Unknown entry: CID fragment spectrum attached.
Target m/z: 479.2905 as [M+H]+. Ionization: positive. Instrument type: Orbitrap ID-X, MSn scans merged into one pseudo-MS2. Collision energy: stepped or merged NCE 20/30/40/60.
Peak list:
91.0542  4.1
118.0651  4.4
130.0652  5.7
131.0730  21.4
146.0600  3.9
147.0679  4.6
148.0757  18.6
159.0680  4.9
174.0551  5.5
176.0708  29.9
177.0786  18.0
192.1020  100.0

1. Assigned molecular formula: C29H38N2O4
2. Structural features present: methoxy; secondary amine; tertiary amine; benzene ring
3. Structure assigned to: Dehydroemetine
4. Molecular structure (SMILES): CCC1=C(CC2NCCc3cc(OC)c(OC)cc32)CC2c3cc(OC)c(OC)cc3CCN2C1
